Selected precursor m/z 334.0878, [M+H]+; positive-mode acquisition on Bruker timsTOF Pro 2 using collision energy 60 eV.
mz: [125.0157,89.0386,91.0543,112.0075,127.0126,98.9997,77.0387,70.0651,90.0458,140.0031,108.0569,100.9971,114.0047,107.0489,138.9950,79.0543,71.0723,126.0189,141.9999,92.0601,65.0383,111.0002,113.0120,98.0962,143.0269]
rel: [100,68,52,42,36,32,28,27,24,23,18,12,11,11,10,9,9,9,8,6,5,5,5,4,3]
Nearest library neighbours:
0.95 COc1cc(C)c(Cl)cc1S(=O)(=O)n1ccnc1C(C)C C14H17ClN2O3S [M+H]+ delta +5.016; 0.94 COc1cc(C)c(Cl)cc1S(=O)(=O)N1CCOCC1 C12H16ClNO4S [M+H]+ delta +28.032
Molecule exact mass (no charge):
333.0802
Q: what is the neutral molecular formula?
C14H20ClNO4S
Characteristic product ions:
125.0157 = chlorobenzyl, 77.0387 = phenyl
2D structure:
COc1cc(C)c(Cl)cc1S(=O)(=O)N1CC(C)OC(C)C1
